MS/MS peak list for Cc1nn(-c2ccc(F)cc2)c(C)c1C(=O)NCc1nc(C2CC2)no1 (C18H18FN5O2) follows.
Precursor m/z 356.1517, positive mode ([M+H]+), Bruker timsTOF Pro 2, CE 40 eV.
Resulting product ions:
over 30%: m/z 217.0778 [C12H10FN2O+]
5 to 30%: m/z 189.0827 [C11H10FN2+], 190.0770 [C10H9FN3+], 246.1045 [C13H13FN3O+]
up to 5%: m/z 136.0564, 148.0565, 151.0676, 162.0719, 172.0562 [C11H7FN+], 175.0675 [C10H8FN2+], 191.0982 [C11H12FN2+], 203.0984
Ion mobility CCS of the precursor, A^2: 193.6
